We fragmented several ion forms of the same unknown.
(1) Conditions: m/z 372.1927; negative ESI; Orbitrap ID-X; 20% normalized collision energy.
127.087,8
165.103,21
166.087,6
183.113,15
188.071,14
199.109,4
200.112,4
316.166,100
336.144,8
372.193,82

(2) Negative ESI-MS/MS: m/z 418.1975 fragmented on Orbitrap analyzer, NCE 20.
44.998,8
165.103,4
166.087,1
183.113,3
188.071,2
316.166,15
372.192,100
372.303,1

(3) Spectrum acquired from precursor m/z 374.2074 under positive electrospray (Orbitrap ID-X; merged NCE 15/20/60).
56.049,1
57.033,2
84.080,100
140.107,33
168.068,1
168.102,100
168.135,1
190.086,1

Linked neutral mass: 373.2000 from 372.1927 as [M-H]-, 373.1993 from 418.1975 as [M+HCOO]-, 373.2001 from 374.2074 as [M+H]+
Formula: C20H27N3O4
Fragments: from the [M+H]+ precursor, 168.102 C9H14NO2+; 140.107 C8H14NO+; 84.080 C5H10N+
Smiles: CCC(=O)N1CCCCC1C(=O)NC1CC(=O)N(c2cccc(OC)c2)C1
